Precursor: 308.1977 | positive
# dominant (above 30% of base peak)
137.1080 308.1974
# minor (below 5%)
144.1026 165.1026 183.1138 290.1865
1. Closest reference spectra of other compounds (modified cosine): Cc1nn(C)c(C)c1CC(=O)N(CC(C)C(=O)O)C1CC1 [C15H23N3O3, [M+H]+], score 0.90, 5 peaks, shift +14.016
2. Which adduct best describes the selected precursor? [M+H]+
3. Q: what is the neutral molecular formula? C16H25N3O3
4. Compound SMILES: Cc1nn(C)c(C)c1C(C)C(=O)N(CC(C)C(=O)O)C1CC1
5. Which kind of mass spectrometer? Bruker timsTOF Pro 2
6. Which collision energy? 20 eV
7. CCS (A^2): 169.6
